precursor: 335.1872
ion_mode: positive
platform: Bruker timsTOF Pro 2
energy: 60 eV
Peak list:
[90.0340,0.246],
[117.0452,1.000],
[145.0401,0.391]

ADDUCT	[M+H]+
FORMULA	C20H22N4O
FRAGMENTS	145.0401 C8H5N2O+; 117.0452 C7H5N2+
SMILES	Cc1cccc(N2CCN(C(=O)c3ccc4[nH]cnc4c3)CC2)c1C
NAME	5-[4-(2,3-dimethylphenyl)piperazine-1-carbonyl]-1H-1,3-benzodiazole
